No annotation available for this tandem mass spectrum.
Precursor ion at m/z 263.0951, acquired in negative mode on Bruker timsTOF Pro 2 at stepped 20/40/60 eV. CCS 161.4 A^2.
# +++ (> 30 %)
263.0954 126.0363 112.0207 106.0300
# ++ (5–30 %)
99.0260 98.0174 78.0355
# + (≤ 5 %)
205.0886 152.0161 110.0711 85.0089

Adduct [M-H]- -> M = 263.0951 + 1.0073 = 264.1024 Da
Elemental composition C12H13FN4O2 (+0.5 ppm, RDBE 8), picked from 22 formulas within 10 ppm.
Here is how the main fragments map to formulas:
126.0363 C6H5FNO-, loss of C6H7N3O
112.0207 C5H3FNO-, loss of C7H9N3O
106.0300 C6H4NO-, loss of C6H8FN3O
78.0355 C5H4N-, loss of C7H8FN3O2
Substructure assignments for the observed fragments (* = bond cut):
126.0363 *Cn1cc(F)ccc1=O
112.0207 *n1cc(F)ccc1=O
106.0300 *Cn1cc(*)ccc1=O
Confirmed: Cc1cc(NC(=O)Cn2cc(F)ccc2=O)n(C)n1 (C12H13FN4O2).
